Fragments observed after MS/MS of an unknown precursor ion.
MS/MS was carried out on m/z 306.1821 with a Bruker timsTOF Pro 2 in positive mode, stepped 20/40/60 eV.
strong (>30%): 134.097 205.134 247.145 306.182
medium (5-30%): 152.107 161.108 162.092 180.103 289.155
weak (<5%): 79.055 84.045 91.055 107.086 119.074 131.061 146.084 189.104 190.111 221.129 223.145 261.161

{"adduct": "[M+H]+", "formula": "C16H23N3O3", "smiles": "CC(C)(C)c1ccc(C(=O)N2CCOCC2CC(N)=O)nc1", "name": "2-[4-(5-tert-butylpyridine-2-carbonyl)morpholin-3-yl]acetamide"}
